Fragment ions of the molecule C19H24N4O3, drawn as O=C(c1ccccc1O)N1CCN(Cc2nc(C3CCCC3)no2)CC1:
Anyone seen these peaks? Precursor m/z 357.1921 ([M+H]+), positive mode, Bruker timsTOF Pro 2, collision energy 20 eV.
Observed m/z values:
| m/z | rel. int. | ion |
|---|---|---|
| 99.0927 | 83 | C5H11N2+ |
| 219.1136 | 999 | C12H15N2O2+ |
| 237.1714 | 69 | C12H21N4O+ |
| 357.1934 | 39 | C19H25N4O3+ |
